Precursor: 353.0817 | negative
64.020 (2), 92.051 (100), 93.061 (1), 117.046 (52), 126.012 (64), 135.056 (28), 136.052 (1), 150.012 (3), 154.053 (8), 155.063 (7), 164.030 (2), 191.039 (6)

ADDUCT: [M-H]-
NEUTRAL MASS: 354.0884
FORMULA: C18H15ClN4O2
RDBE: 13
GROUPS: amide; benzene ring; pyrazole; aryl chloride
SMILES: Cc1c(C(=O)Nc2ccc(C(N)=O)cc2)cnn1-c1cccc(Cl)c1
INSTRUMENT: Bruker timsTOF Pro 2
COLLISION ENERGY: 60 eV
CCS: 191.5
